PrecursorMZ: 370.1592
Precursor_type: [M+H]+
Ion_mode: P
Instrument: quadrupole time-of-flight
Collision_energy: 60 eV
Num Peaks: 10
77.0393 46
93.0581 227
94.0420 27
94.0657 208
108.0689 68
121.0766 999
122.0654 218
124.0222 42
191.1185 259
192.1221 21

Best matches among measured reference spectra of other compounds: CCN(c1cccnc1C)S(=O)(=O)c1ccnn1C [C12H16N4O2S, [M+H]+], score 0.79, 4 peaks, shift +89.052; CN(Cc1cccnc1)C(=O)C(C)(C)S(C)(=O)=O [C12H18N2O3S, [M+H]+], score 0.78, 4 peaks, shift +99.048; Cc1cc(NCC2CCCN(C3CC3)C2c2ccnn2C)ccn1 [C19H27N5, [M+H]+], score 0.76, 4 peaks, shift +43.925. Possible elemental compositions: C15H18F3N7O (-1.5 ppm), C18H17F2N7 (+1.6 ppm), C20H23N3O2S (+2.2 ppm), C13H24FN3O8 (-7.6 ppm), C17H19N7O3 (-8.2 ppm); 77 CHNOPSFCl formulas within 10 ppm. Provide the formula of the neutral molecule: C20H23N3O2S. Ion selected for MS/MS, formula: C20H24N3O2S+. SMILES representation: CC(C)C(=O)Nc1ccc(NCC(=O)N2CCSc3ccccc32)cc1.
